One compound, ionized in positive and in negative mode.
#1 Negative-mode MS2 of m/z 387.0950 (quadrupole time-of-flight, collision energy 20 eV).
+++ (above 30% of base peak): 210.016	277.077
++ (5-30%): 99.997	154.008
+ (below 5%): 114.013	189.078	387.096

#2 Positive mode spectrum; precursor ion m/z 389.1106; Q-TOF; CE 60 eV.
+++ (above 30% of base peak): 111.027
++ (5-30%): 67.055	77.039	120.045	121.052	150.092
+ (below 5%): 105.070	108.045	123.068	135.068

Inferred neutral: 388.1023 from 387.0950 as [M-H]-; 388.1033 from 389.1106 as [M+H]+
Predicted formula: C18H20N4O2S2. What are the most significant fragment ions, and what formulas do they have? from the [M+H]+ precursor, 150.092 C9H12NO+; 120.045 C7H6NO+; 111.027 C6H7S+; 77.039 C6H5+; 67.055 C5H7+. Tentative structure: COc1ccccc1NC(=O)C(C)Sc1nncn1CCc1cccs1.
